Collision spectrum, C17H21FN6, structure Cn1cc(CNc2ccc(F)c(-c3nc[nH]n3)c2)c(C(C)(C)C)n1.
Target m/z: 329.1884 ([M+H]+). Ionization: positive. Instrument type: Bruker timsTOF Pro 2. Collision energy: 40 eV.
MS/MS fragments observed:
83.0612|7(C4H7N2+)  95.0615|22(C5H7N2+)  97.0770|18(C5H9N2+)  109.0770|34  110.0852|22  123.0930|6(C7H11N2+)  137.1084|7(C8H13N2+)  139.1238|16(C8H15N2+)  151.0550|2  151.1241|100(C9H15N2+)  163.0676|5  178.0663|13  179.0730|10(C8H8FN4+)  191.0737|74(C9H8FN4+)  273.1269|5(C13H14FN6+)  329.1891|2(C17H22FN6+)
CCS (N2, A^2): 177.9
